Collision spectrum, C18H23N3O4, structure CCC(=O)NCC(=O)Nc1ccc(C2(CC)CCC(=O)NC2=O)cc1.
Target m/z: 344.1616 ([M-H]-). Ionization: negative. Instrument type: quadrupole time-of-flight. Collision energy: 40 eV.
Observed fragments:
{(112.0414 5) / (158.0246 3) / (186.0572 3) / (187.0509 4) / (202.0750 100) / (229.0626 66) / (231.1152 9) / (259.0975 3) / (288.1363 38)}
